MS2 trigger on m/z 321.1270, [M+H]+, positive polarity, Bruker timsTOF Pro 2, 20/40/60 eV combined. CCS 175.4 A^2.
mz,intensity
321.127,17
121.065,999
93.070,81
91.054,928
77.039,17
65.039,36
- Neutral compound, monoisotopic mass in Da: 320.1195
- Precursor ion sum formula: C16H21N2O3S+
- Fragment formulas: 121.065 C8H9O+, 93.070 C7H9+, 91.054 C7H7+
- Formula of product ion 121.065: C8H9O+
- The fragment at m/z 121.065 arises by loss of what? C8H12N2O2S
- Are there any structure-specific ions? 91.054 = benzyl/tropylium
- Give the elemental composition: C16H20N2O3S
- Sum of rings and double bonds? 8
- Groups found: methoxy; secondary amine; sulfonamide; benzene ring
- Tentative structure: CNS(=O)(=O)c1cccc(CNCc2ccccc2OC)c1
